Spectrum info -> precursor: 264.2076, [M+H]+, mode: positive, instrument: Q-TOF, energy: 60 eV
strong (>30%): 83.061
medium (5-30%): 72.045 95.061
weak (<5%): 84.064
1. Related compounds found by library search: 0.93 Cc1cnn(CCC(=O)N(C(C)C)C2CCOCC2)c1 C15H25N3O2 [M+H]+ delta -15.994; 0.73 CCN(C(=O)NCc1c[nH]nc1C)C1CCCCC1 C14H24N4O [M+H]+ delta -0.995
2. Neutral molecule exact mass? 263.1998
3. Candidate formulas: C15H25N3O (+2.1 ppm), C12H26FN3O2 (-2.2 ppm), C13H30NO2P (-4.2 ppm), C14H30ClNO (-4.8 ppm); 5 CHNOPSFCl formulas within 10 ppm
4. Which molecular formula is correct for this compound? C15H25N3O
5. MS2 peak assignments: 95.061 C5H7N2+; 83.061 C4H7N2+; 72.045 C3H6NO+
6. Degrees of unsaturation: 5
7. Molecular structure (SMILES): Cc1cnn(CCC(=O)NC2(C)CCCCCC2)c1
